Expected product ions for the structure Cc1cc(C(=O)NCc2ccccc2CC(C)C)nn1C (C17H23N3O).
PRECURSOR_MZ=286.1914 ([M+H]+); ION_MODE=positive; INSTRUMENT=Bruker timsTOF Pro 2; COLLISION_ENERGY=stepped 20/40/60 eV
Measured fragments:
77.040	82	C6H5+
79.055	70	C6H7+
103.055	56	C8H7+
105.070	999	C8H9+
119.086	54	C9H11+
123.056	64	C6H7N2O+
147.117	120	C11H15+
CCS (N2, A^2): 173.3
